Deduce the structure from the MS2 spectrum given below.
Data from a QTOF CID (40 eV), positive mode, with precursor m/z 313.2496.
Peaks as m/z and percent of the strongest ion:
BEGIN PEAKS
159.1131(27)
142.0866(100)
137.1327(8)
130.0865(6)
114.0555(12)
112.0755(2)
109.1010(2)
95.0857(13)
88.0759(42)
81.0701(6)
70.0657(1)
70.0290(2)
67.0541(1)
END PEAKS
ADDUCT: [M+H]+
NEUTRAL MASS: 312.2413
FORMULA: C17H32N2O3
RDBE: 3
GROUPS: amide; alcohol; secondary amine; morpholine
SMILES: CC1CC(C)(C)CC(CO)(NCCC(=O)N2CCOCC2)C1
